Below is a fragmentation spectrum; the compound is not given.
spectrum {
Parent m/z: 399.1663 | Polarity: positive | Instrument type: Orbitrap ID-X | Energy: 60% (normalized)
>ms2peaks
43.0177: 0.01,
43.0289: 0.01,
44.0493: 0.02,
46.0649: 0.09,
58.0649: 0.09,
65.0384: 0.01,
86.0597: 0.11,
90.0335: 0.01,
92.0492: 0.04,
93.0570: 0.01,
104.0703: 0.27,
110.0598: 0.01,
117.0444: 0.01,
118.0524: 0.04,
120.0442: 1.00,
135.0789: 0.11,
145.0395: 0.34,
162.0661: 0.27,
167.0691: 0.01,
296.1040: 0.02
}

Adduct [M+H]+ -> M = 399.1663 - 1.0073 = 398.1590 Da
5 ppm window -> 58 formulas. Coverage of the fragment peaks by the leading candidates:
C20H22N4O5 0.0 ppm, 100%
C13H22N10O3S -1.7 ppm, 100%
C15H23ClN8O3 +2.2 ppm, 100%
C14H23N8O4P +2.6 ppm, 100%
Rather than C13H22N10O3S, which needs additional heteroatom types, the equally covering C20H22N4O5 is selected (0.0 ppm, RDBE 12).
Proposed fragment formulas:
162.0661 C8H8N3O+, loss of C12H15NO4
145.0395 C8H5N2O+, loss of C12H18N2O4
135.0789 C7H9N3+, loss of C13H14NO5
104.0703 C4H10NO2+, loss of C16H13N3O3
86.0597 C4H8NO+, loss of C16H15N3O4
The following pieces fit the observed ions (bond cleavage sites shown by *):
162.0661 *C(=O)c1ccc(N=C(N)N)cc1
135.0789 *c1ccc(N=C(N)N)cc1
104.0703 *OCC(=O)N(C)C
86.0597 *CC(=O)N(C)C
To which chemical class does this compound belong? Phenylpropanoids and polyketides / Depsides and depsidones
The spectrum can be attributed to Camostat Mesilate, C20H22N4O5, CN(C)C(=O)COC(=O)Cc1ccc(OC(=O)c2ccc(N=C(N)N)cc2)cc1.
